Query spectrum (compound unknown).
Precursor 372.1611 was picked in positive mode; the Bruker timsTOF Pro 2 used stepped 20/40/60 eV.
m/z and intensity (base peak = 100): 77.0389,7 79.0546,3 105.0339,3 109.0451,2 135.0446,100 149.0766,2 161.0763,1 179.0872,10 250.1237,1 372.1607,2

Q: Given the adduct [M+H]+, what is the neutral mass? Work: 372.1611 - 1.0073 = 371.1538 Da.
The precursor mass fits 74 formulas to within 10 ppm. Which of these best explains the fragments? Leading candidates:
C14H22FN7O2S -0.4 ppm, 100%
C21H22FNO4 +1.4 ppm, 100%
C17H21N7OS +2.7 ppm, 100%
C16H23ClFN5O2 +3.8 ppm, 100%
C19H19F2N5O -5.2 ppm, 100%
Fragment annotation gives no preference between C21H22FNO4 and C17H21N7OS; C21H22FNO4 is the formula (+1.4 ppm, RDBE 11).
Observed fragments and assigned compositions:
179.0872 C11H12FO+, loss of C10H11NO3
135.0446 C8H7O2+, loss of C13H16FNO2; methylenedioxybenzyl or methoxybenzoyl
105.0339 C7H5O+, loss of C14H18FNO3
77.0389 C6H5+, loss of C15H18FNO4; phenyl
Substructures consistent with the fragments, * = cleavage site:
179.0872 *C1(c2cccc(F)c2)CCOCC1
135.0446 *Cc1ccc2c(c1)OCO2
77.0389 *c1cccc(*)c1
Conclusion: N-[(1,3-dioxaindan-5-yl)methyl]-4-(3-fluorophenyl)-N-methyloxane-4-carboxamide, C21H22FNO4, CN(Cc1ccc2c(c1)OCO2)C(=O)C1(c2cccc(F)c2)CCOCC1.
